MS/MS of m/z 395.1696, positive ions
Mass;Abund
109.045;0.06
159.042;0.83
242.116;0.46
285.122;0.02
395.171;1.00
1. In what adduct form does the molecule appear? [M+H]+
2. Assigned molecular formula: C19H21F3N4O2
3. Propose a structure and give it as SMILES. COc1ccc(C(=O)NC2CCN(Cc3cccc(C(F)(F)F)c3)CC2)nn1
4. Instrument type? Bruker timsTOF Pro 2
5. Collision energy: 20/40/60 eV combined
6. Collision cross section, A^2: 190.6
